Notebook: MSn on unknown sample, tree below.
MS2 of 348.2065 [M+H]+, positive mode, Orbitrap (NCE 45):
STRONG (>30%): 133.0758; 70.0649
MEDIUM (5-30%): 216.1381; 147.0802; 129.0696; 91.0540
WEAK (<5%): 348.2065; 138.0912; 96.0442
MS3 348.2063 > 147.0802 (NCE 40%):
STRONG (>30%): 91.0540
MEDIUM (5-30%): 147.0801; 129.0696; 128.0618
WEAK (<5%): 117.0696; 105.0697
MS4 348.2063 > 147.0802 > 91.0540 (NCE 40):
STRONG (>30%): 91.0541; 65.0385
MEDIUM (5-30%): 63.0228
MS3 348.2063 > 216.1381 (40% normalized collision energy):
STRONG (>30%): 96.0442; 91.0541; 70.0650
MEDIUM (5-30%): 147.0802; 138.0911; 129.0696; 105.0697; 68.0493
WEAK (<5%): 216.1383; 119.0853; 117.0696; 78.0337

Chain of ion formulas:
C22H26N3O+ -(C12H15N3)-> C10H11O+ -(C3H4O)-> C7H7+
C22H26N3O+ -(C8H8N2)-> C14H18NO+
Formula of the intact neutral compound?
C22H25N3O
What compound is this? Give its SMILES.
C1(n2c(C)nc3ccccc32)CCN(C(=O)CCCc2ccccc2)C1
